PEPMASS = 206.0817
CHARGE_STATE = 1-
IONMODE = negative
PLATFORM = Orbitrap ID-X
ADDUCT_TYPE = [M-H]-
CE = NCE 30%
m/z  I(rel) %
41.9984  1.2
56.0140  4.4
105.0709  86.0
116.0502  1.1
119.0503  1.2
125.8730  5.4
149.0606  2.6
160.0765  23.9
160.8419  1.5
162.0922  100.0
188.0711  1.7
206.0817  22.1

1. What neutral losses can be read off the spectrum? CO2 (carbon dioxide) to 162.0922, CH2O2 (formic acid (or H2O + CO)) to 160.0765
2. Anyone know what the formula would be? C11H13NO3
3. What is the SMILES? Cc1ccc(C(=O)NCC(=O)O)cc1C
4. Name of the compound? 3,4-Dimethylhippuric acid
